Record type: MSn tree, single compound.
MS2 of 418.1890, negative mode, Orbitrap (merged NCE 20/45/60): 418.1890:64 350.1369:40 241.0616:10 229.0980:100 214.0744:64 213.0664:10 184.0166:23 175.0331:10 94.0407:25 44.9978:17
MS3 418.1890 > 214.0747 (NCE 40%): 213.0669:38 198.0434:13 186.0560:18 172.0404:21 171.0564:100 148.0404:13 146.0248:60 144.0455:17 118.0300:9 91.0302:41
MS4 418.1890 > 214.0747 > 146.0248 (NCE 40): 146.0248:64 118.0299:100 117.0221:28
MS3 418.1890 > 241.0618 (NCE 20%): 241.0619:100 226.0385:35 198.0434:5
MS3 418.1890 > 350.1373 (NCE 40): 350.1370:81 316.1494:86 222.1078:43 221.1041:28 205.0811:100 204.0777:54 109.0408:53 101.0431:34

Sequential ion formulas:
C23H24N5O3- -(C11H14N3O)-> C12H10N2O2-
C23H24N5O3- -(C10H15N3)-> C13H9N2O3-
Q: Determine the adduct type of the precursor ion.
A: [M-H]-
Q: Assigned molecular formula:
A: C23H25N5O3
Q: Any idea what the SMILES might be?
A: COc1cc(OC)cc(-c2cccc(NC(=O)C3CCN(c4cnccn4)CC3)n2)c1
